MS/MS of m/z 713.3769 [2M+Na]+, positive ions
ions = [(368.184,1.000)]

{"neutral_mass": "345.1940", "formula": "C20H27NO4", "fragments": "368.184 C20H27NNaO4+", "instrument": "Bruker timsTOF Pro 2", "collision_energy": "20 eV", "ccs": "256.7"}
